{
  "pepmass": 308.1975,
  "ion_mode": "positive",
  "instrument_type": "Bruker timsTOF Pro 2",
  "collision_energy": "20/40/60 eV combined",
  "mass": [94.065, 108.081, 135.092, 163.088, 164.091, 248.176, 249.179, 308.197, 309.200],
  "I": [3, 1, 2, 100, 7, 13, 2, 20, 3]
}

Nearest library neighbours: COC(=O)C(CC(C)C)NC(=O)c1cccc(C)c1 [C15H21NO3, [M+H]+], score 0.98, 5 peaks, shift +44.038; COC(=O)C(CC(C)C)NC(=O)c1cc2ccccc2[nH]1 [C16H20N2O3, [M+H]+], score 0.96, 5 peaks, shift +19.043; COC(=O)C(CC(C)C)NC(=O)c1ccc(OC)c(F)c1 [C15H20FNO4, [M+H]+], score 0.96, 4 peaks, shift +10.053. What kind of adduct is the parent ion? [M+H]+. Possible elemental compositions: C16H25N3O3 (+2.1 ppm), C11H26ClN7O (+4.8 ppm), C9H22FN9O2 (+7.1 ppm); 14 CHNOPSFCl formulas within 10 ppm. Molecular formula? C16H25N3O3. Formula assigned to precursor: C16H26N3O3+. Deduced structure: C1CCc2c(C(=O)NC(C(=O)OC)C(C)(C)C)nc(C)n2C1.
